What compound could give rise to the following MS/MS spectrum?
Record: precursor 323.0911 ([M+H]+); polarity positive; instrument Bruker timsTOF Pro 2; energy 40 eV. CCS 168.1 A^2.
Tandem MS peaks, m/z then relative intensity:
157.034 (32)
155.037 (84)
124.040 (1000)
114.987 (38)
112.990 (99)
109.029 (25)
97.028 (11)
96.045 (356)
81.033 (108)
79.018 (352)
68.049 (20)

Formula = C14H15ClN4O3
Groups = amide; furan; pyrimidine; aryl chloride
Smiles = CC(C)c1ncc(Cl)c(C(=O)NCc2ccc(C(N)=O)o2)n1
